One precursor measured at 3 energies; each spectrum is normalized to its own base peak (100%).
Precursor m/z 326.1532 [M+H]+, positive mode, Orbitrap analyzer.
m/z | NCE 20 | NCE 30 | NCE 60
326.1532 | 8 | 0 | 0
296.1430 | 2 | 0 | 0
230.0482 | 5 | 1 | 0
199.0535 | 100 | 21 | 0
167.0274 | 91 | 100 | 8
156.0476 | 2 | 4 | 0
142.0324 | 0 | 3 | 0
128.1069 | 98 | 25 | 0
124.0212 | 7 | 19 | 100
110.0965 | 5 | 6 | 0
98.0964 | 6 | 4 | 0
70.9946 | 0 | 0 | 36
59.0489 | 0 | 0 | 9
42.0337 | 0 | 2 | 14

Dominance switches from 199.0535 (C8H11N2O2S+) to 124.0212 (C6H6NS+) across the collision energy range.
formula: C15H23N3O3S
smiles: COC(C)c1nc(CNC(=O)N2CCC3(CCO3)CC2)cs1
name: N-{[2-(1-methoxyethyl)-1,3-thiazol-4-yl]methyl}-1-oxa-7-azaspiro[3.5]nonane-7-carboxamide
